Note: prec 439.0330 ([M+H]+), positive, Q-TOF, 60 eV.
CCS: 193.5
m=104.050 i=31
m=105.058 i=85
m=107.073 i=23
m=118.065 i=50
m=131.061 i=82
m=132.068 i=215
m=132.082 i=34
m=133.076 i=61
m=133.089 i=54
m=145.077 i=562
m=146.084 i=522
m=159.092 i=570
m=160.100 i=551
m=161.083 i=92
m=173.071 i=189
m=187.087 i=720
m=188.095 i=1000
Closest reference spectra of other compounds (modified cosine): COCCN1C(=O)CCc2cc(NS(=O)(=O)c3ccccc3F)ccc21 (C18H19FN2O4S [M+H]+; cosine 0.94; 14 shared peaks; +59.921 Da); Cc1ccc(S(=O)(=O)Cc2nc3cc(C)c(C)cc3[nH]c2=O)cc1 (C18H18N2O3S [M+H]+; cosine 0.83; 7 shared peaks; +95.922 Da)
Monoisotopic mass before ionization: 438.0249
Determine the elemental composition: C18H19BrN2O4S
Assigned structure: COCCN1C(=O)CCc2cc(NS(=O)(=O)c3ccccc3Br)ccc21
